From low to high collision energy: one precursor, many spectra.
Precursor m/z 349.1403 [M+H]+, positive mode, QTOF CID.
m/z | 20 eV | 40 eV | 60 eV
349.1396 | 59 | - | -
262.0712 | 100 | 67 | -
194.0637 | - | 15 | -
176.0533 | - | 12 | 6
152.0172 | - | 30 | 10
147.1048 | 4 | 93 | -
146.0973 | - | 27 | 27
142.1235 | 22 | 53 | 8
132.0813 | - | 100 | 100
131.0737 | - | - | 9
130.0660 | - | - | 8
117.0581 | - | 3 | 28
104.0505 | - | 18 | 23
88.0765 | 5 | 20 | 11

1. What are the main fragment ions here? 262.0712 C11H14F2NO2S+; 194.0637 C10H12NOS+; 147.1048 C10H13N+; 142.1235 C8H16NO+; 88.0765 C4H10NO+
2. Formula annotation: C15H22F2N2O3S
3. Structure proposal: CC(C)(CNc1ccccc1S(=O)(=O)C(F)F)N1CCOCC1
4. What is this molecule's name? 2-difluoromethanesulfonyl-N-[2-methyl-2-(morpholin-4-yl)propyl]aniline
